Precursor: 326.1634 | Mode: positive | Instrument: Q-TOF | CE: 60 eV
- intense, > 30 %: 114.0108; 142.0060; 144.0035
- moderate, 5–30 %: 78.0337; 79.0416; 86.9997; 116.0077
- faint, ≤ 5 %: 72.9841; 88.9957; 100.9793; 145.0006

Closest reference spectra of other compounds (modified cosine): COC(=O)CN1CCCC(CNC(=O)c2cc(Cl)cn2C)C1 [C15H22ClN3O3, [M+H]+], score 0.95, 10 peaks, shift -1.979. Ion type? [M+H]+. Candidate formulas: C16H24ClN3O2 (+1.3 ppm), C12H25FN3O4P (-1.7 ppm), C11H25Cl2N7 (+3.9 ppm), C11H24FN5O3S (-7.0 ppm); 32 CHNOPSFCl formulas within 10 ppm. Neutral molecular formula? C16H24ClN3O2. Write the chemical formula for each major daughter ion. 142.0060 C6H5ClNO+, 114.0108 C5H5ClN+, 79.0416 C5H5N+, 78.0337 C5H4N+. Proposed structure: Cn1cc(Cl)cc1C(=O)N1CCN(C(=O)CC(C)(C)C)CC1.
